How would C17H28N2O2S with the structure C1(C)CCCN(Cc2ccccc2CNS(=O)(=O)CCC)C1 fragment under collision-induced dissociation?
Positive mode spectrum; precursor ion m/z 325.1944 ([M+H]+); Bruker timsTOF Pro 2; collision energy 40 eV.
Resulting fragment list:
[91.055, 0.37] [93.071, 0.18] [100.113, 0.11] [105.071, 0.69] [118.066, 1.00] [120.082, 0.95]
[133.102, 0.13] [202.159, 0.17]
CCS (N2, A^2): 173.0
